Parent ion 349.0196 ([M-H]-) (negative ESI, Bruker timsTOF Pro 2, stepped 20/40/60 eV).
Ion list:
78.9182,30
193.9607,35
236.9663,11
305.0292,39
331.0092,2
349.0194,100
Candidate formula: C15H15BrN2O3. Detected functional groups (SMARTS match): carboxylic acid, amide, benzene ring, indole, piperidine, aryl bromide. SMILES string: O=C(O)C1CCCN(C(=O)c2cc3ccc(Br)cc3[nH]2)C1.
